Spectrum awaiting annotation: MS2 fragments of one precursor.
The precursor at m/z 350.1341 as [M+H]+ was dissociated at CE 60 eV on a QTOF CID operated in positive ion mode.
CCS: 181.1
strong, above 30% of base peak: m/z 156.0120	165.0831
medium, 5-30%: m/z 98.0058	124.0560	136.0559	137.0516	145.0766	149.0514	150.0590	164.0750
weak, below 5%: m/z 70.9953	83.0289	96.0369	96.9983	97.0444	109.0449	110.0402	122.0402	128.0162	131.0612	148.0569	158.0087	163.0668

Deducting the [M+H]+ adduct from the precursor gives 350.1341 - 1.0073 = 349.1268 Da.
Of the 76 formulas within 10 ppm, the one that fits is C17H20FN3O2S (+2.3 ppm, RDBE 9).
Diagnostic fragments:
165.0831 C9H10FN2+, loss of C8H11NO2S
156.0120 C6H6NO2S+, loss of C11H15FN2
149.0514 C8H6FN2+, loss of C9H15NO2S
136.0559 C8H7FN+, loss of C9H14N2O2S
124.0560 C7H7FN+, loss of C10H14N2O2S
98.0058 C4H4NS+, loss of C13H17FN2O2
Proposed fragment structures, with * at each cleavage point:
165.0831 *CN1CCN(*)c2cc(F)ccc21
156.0120 *C(=O)c1csc(COC)n1
149.0514 *N1CCN(*)c2cc(F)ccc21
98.0058 *Cc1nc(*)cs1
Thus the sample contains 6-fluoro-4-[2-(methoxymethyl)-1,3-thiazole-4-carbonyl]-1-propyl-1,2,3,4-tetrahydroquinoxaline (C17H20FN3O2S), drawn as CCCN1CCN(C(=O)c2csc(COC)n2)c2cc(F)ccc21.
